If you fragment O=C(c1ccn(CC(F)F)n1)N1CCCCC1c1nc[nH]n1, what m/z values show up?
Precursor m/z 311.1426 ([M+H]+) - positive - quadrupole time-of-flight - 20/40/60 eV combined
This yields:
over 30%:
159.038, 311.143
5 to 30%:
136.088, 139.031, 242.110
up to 5%:
84.082, 95.025, 108.033, 228.089
